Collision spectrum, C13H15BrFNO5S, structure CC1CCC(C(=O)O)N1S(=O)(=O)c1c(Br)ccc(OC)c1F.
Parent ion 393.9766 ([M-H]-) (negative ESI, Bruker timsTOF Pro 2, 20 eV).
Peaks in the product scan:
393.9768(100) [C13H14BrFNO5S-]
266.9138(92) [C7H5BrFO3S-]
202.9499(4)
142.8812(9)
78.9195(46) [Br-]
